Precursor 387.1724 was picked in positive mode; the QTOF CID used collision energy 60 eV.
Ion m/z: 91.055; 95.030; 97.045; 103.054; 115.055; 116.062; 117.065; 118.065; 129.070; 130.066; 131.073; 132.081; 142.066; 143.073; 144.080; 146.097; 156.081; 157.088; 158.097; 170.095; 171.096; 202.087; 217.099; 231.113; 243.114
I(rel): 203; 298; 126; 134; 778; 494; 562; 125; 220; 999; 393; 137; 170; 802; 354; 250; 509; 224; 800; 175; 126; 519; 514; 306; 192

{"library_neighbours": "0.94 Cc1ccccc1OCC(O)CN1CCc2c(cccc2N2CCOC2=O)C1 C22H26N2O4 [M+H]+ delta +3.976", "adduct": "[M+H]+", "formula": "C21H23FN2O4", "fragments": "231.113 C13H15N2O2+, 202.087 C12H12NO2+, 158.097 C8H13FNO+, 156.081 C11H10N+, 143.073 C10H9N+, 116.062 C9H8+, 115.055 C9H7+, 95.030 C6H4F+", "diagnostic_ions": "91.055 = benzyl/tropylium", "groups": "alcohol; tertiary amine; carbamate; benzene ring; aryl fluoride", "smiles": "O=C1OCCN1c1cccc2c1CCN(CC(O)COc1ccc(F)cc1)C2"}
